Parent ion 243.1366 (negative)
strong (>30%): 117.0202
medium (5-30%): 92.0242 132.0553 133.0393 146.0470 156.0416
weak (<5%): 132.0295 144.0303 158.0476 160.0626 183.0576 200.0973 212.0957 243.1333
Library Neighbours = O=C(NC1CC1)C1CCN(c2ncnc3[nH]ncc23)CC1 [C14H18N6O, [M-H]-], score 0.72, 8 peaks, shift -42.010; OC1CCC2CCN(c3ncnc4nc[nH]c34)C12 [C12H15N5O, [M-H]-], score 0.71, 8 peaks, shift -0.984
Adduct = [M-H]-
Neutral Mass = 244.1436
Formula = C12H16N6
Smiles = c1nc(N2CCC3(CCNC3)C2)c2[nH]cnc2n1
Instrument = Bruker timsTOF Pro 2
Collision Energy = 60 eV
Ccs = 160.2
